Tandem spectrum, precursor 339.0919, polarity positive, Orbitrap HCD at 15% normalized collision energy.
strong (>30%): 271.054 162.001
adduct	[M+H]+
formula	C17H14N4O2S
groups	amide; benzene ring; furan; pyrazole; thiazole
smiles	O=C(NCC(c1ccco1)n1cccn1)c1ccc2ncsc2c1
